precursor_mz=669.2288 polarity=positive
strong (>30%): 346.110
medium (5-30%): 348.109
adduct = [2M+Na]+
neutral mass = 323.1191
formula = C16H21NO4S
instrument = Bruker timsTOF Pro 2
collision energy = 40 eV
ccs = 261.0
